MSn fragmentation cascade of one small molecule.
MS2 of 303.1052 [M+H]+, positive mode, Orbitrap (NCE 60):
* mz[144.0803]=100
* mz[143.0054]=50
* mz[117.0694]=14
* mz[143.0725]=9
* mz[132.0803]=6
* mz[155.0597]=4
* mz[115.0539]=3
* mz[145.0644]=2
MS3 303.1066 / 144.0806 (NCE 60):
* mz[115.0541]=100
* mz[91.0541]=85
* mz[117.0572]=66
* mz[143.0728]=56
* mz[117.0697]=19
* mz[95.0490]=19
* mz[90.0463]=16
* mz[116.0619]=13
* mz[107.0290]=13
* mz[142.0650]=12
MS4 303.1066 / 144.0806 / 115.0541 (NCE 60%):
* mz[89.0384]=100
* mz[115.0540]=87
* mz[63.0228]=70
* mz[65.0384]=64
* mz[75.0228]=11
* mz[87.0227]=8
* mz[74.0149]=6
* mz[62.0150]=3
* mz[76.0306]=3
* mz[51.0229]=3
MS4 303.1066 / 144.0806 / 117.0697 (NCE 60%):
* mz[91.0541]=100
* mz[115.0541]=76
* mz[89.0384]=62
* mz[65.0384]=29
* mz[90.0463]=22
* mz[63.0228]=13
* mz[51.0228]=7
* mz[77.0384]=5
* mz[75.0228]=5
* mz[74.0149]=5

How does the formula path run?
C17H17ClFN2+, minus C7H7ClFN gives C10H10N+, minus CH3N gives C9H7+
C17H17ClFN2+, minus C7H7ClFN gives C10H10N+, minus CHN gives C9H9+
{"formula": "C17H16ClFN2", "smiles": "Fc1cccc(Cl)c1CNCCc1c[nH]c2ccccc12"}
